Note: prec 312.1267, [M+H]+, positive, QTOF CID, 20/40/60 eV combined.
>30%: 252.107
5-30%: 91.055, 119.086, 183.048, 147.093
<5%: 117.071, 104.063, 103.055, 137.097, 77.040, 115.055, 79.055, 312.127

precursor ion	C15H22NO4S+
formula	C15H21NO4S
smiles	CC(C)c1ccc(S(=O)(=O)N2CCCC2CC(=O)O)cc1
